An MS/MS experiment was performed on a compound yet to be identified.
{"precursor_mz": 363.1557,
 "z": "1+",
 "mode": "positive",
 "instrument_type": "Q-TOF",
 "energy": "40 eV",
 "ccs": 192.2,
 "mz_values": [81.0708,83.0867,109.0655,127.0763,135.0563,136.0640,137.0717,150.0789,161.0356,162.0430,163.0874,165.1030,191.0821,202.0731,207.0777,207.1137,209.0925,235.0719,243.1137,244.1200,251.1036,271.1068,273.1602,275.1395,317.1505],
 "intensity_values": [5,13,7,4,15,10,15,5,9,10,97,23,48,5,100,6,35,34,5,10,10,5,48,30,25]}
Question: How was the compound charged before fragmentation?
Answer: [M+H]+
Question: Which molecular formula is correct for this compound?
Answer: C18H22N2O6
Question: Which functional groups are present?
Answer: carboxylic acid; amide; methoxy; carbamate; benzene ring
Question: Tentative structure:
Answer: c1(NC(=O)CC2(C(=O)O)CCCC2)ccc(N2CCOC2=O)c(OC)c1
Question: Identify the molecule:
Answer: 1-({[3-methoxy-4-(2-oxo-1,3-oxazolidin-3-yl)phenyl]carbamoyl}methyl)cyclopentane-1-carboxylic acid
